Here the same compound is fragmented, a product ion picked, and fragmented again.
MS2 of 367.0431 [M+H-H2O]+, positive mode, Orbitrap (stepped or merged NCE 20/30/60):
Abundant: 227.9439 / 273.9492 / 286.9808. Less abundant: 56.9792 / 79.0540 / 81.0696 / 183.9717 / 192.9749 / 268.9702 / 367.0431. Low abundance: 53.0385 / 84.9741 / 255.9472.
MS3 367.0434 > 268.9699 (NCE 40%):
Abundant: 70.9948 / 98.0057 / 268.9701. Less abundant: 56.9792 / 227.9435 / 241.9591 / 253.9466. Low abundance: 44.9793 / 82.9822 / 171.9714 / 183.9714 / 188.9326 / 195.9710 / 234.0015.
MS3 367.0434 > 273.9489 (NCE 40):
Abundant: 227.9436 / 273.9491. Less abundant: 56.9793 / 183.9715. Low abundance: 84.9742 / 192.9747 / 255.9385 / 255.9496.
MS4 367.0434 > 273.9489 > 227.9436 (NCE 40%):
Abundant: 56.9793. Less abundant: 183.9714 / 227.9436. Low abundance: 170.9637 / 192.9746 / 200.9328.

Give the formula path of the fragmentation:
C17H17Cl2N2OS+ -(C6H10O)-> C11H7Cl2N2S+
Q: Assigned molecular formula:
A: C17H18Cl2N2O2S
Q: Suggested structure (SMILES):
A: CN(CC1(O)CCCC1)C(=O)c1csc(-c2ccc(Cl)cc2Cl)n1
